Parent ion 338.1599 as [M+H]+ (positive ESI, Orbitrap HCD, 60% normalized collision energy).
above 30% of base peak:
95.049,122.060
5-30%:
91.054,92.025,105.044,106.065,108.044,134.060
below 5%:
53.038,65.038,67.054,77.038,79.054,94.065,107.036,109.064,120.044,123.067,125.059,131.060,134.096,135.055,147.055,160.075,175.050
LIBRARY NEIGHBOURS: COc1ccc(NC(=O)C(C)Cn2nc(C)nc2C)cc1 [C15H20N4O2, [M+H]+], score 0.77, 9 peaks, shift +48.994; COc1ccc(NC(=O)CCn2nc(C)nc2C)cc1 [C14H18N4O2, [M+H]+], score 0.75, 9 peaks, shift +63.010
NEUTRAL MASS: 337.1539
CANDIDATE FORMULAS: C15H25F2NO3S (+0.9 ppm), C11H24FN7S2 (+2.3 ppm), C11H24N5O5P (+3.3 ppm), C18H19N5O2 (-3.7 ppm), C10H20FN7O5 (+4.8 ppm); 20 CHNOPSFCl formulas within 5 ppm
FORMULA: C18H19N5O2
PRECURSOR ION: C18H20N5O2+
FRAGMENTS: 134.060 C8H8NO+; 95.049 C6H7O+; 91.054 C7H7+
SMILES: CCN(C(=O)c1nnn(-c2ccc(OC)cc2)n1)c1ccccc1C
